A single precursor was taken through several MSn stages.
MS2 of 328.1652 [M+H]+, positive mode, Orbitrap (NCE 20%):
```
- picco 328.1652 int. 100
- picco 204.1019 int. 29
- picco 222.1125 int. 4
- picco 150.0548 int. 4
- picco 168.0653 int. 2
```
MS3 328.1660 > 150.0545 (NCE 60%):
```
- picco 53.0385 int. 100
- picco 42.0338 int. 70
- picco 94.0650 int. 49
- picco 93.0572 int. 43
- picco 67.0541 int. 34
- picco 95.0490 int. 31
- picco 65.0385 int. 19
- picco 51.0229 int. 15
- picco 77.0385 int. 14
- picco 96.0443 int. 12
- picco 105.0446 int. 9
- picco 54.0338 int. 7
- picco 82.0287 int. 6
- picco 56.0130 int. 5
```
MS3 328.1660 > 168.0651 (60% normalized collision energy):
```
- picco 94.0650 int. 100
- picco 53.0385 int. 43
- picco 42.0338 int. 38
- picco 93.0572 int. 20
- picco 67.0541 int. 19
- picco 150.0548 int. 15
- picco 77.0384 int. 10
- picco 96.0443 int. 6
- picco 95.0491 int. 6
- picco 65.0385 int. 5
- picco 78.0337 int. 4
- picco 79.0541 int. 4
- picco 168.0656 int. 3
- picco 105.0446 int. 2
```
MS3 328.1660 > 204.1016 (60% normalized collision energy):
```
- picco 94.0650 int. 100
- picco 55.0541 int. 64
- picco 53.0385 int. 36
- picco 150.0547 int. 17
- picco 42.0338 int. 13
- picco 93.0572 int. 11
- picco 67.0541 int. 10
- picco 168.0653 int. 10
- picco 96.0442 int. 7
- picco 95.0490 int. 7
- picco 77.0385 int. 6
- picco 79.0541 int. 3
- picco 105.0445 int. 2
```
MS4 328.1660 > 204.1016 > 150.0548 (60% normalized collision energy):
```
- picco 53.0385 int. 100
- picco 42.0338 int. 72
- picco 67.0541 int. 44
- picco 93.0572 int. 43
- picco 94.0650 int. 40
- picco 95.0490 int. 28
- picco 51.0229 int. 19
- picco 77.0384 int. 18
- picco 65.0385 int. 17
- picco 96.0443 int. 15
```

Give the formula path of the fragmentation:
C18H22N3O3+ -(C10H14N2O)-> C8H8NO2+
C18H22N3O3+ -(C6H8N2O)-> C12H14NO2+ -(C4H6)-> C8H8NO2+
Give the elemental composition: C18H21N3O3
Can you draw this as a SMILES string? COc1ccc(NC(=O)c2c(C)cc(C)n(CC3CC3)c2=O)cn1
